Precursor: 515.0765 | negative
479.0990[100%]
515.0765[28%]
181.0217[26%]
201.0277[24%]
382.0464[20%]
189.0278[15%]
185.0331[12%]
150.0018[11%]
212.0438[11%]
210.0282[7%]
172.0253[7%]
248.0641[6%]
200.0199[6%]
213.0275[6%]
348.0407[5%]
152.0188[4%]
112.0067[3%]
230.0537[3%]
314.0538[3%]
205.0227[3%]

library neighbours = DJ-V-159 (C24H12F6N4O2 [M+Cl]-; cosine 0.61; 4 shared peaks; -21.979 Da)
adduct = [M+Cl]-
candidate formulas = C21H19F3N4O4S (-1.7 ppm), C20H27Cl2F5OS (-1.8 ppm), C27H17FN4O2S (+3.1 ppm); 223 CHNOPSFCl formulas within 5 ppm
formula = C21H19F3N4O4S
fragments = 479.0990 C21H18F3N4O4S-; 201.0277 C8H4F3N2O-; 181.0217 C8H3F2N2O-
smiles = Cc1cc(CSc2ccccc2C(=O)NCCNc2ccc(C(F)(F)F)cc2[N+](=O)[O-])on1
instrument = Orbitrap ID-X, MSn scans merged into one pseudo-MS2
collision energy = NCE 15/20/40/60 merged
